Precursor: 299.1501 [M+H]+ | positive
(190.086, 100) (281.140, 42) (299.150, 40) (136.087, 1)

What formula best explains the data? C16H18N4O2. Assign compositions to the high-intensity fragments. 281.140 C16H17N4O+, 190.086 C11H12NO2+. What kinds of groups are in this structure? lactam, benzene ring, pyrimidine. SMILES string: Cc1cnc(NCCN2Cc3ccccc3OCC2=O)nc1. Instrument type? Orbitrap ID-X. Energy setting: NCE 20%.
